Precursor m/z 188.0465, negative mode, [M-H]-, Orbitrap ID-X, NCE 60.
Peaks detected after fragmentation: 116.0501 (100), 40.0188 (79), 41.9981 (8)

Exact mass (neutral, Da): 189.0538
Give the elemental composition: C9H7N3O2
Q: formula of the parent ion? C9H6N3O2-
Double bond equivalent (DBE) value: 8
Any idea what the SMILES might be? O=C(O)c1cnnn1-c1ccccc1
